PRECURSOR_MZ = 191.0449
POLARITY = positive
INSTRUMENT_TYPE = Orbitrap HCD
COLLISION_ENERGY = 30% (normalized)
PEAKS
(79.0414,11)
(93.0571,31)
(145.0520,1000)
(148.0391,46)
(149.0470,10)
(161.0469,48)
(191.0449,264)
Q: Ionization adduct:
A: [M+H]+
Q: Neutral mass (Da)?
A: 190.0378
Q: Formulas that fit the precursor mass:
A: C7H8F2N2S (0.0 ppm), C9H6N2O3 (-1.1 ppm), C6H10ClF3O (+2.1 ppm), C5H10F3O2P (+3.0 ppm)
Q: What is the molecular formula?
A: C9H6N2O3
Q: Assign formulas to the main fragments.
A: 145.0520 C9H7NO+
Q: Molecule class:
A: Nitroquinolines and derivatives
Q: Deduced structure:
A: c1ccc2c([N+](=O)[O-])ccc(O)c2n1
Q: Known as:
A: Nitroxoline
